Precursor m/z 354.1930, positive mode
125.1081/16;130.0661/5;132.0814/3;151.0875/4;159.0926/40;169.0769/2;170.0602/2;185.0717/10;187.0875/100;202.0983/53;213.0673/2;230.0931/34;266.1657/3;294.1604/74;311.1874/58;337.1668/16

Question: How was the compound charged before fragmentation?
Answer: [M+H]+
Question: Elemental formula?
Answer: C19H23N5O2
Question: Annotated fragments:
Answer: 311.1874 C18H23N4O+; 294.1604 C18H20N3O+; 187.0875 C11H11N2O+
Question: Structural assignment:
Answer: N#CCC1CCN(C(=O)C(Cc2c[nH]c3ccccc23)NC(N)=O)CC1
Question: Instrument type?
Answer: Bruker timsTOF Pro 2
Question: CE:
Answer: 20 eV
Question: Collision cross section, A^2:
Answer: 179.4
